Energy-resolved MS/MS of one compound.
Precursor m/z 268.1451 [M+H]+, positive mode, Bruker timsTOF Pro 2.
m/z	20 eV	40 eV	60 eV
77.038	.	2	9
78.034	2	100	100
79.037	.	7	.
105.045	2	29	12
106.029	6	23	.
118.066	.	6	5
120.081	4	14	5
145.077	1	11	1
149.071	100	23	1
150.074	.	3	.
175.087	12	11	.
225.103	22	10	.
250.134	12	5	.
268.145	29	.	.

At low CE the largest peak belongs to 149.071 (C8H9N2O+); by high CE, 78.034 (C5H4N+) is largest.
Q: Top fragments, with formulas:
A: 250.134 C16H16N3+; 225.103 C14H13N2O+; 175.087 C10H11N2O+; 149.071 C8H9N2O+; 145.077 C9H9N2+; 120.081 C8H10N+; 106.029 C6H4NO+; 105.045 C6H5N2+
Q: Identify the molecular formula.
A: C16H17N3O
Q: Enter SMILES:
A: O=C(c1ccccn1)N1CCN(c2ccccc2)CC1
Q: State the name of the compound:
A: 1-phenyl-4-(pyridine-2-carbonyl)piperazine
